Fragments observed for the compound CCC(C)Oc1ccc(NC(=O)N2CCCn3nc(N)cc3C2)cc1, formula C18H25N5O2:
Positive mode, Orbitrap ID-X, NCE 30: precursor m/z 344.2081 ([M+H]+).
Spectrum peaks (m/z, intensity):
110.071	999	C5H8N3+
153.114	517	C7H13N4+
179.093	238	C8H11N4O+
124.087	161	C6H10N3+
70.065	112	C4H8N+
98.071	78	C4H8N3+
344.208	73	C18H26N5O2+
136.087	55	C7H10N3+
82.029	25	C4H4NO+
125.082	23	C5H9N4+
